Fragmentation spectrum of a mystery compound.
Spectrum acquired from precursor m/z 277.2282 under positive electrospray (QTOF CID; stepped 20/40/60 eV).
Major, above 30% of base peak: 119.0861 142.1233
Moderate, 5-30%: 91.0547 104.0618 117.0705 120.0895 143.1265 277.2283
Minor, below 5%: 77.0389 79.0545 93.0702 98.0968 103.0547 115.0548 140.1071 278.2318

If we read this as [M+H]+, the neutral should be 277.2282 - 1.0073 = 276.2209 Da.
Formula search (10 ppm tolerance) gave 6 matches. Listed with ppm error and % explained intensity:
C14H29FN2O2 -1.4 ppm, 44%
C17H28N2O +2.8 ppm, 88%
C10H25FN8 +8.3 ppm, 2%
C14H32N2OS -9.5 ppm, 41%
Fragment-based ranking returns C17H28N2O; error = +2.8 ppm, RDBE = 5.
How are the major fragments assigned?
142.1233 C8H16NO+, loss of C9H13N
119.0861 C9H11+, loss of C8H18N2O
117.0705 C9H9+, loss of C8H20N2O
104.0618 C8H8+, loss of C9H21N2O
103.0547 C8H7+, loss of C9H22N2O
98.0968 C6H12N+, loss of C11H17NO
91.0547 C7H7+, loss of C10H22N2O; benzyl/tropylium
77.0389 C6H5+, loss of C11H24N2O; phenyl
Cleavage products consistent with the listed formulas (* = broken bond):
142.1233 *CC1CCN(CCO)CC1
119.0861 *Cc1ccc(C)cc1C
117.0705 *Cc1ccc(C)cc1C
104.0618 *c1ccc(C)cc1C
The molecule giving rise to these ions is Cc1ccc(CNCC2CCN(CCO)CC2)c(C)c1 (C17H28N2O).
